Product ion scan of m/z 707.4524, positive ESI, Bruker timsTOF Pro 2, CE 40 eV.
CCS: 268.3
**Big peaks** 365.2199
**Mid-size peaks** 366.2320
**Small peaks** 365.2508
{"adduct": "[2M+Na]+", "formula": "C21H30N2O2", "precursor_ion": "C42H60N4NaO4+", "fragments": "365.2199 C21H30N2NaO2+"}
